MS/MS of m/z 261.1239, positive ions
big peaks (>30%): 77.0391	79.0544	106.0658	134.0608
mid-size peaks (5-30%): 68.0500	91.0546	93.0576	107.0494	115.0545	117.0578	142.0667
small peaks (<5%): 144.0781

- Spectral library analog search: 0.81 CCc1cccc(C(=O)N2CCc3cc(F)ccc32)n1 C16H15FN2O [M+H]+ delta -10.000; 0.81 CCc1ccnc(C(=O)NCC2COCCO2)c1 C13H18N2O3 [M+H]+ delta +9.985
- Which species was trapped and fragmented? [M+H]+
- Molecular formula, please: C14H16N2O3
- Main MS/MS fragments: 106.0658 C7H8N+; 79.0544 C6H7+; 77.0391 C6H5+
- Proposed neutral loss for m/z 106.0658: C7H9NO3
- Proposed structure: Cc1cc(C(=O)O)ccc1NCc1c(C)noc1C
- MS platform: Bruker timsTOF Pro 2
- Energy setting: 60 eV
- Collision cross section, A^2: 164.6
